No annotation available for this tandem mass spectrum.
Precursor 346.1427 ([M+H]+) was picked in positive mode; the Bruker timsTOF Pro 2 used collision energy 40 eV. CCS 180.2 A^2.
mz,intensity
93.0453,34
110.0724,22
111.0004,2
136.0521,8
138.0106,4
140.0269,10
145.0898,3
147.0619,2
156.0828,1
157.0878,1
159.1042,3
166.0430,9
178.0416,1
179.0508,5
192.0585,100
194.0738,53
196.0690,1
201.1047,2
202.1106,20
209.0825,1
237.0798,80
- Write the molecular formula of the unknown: C17H20ClN5O
- Annotation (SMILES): O=C(NCc1cnccn1)NCC1CCN(c2ccc(Cl)cc2)C1
